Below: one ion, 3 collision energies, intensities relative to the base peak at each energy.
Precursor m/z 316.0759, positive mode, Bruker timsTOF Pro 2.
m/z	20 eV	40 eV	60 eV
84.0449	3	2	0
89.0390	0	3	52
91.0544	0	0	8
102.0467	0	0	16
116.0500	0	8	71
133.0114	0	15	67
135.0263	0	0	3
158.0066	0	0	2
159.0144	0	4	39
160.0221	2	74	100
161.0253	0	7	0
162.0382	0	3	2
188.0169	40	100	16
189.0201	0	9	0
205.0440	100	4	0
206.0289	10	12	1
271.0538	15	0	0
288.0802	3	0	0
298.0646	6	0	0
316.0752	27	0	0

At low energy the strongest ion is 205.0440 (C10H9N2OS+), but at high energy 160.0221 (C9H6NS+) outgrows it.
ADDUCT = [M+H]+
FRAGMENTS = 271.0538 C14H11N2O2S+, 205.0440 C10H9N2OS+, 188.0169 C10H6NOS+, 160.0221 C9H6NS+, 159.0144 C9H5NS+
FORMULA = C15H13N3O3S
SMILES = O=C1CCC(NC(=O)c2nc(-c3ccccc3)cs2)C(=O)N1
